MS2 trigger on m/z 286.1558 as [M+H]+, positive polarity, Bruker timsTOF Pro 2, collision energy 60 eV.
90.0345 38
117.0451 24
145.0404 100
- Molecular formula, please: C16H19N3O2
- Formula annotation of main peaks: 145.0404 C8H5N2O+; 117.0451 C7H5N2+
- Precursor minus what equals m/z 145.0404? C8H15NO
- Best-matching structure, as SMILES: O=C(NC1CCCCCC1)c1nc2ccccc2c(=O)[nH]1
- Name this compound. N-cycloheptyl-4-oxo-3,4-dihydroquinazoline-2-carboxamide
